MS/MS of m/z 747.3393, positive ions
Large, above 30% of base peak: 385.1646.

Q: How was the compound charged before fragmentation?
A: [2M+Na]+
Q: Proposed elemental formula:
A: C21H22N4O2
Q: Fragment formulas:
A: 385.1646 C21H22N4NaO2+
Q: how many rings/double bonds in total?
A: 13
Q: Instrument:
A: Bruker timsTOF Pro 2
Q: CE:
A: 40 eV
Q: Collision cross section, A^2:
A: 261.3
